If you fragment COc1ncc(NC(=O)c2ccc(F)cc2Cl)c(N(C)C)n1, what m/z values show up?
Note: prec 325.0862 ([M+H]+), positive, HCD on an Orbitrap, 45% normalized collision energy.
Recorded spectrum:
ABUNDANT: 85.0759 / 153.0770 / 156.9850
LESS ABUNDANT: 310.0627 / 325.0859
LOW ABUNDANCE: 125.0820 / 168.1006
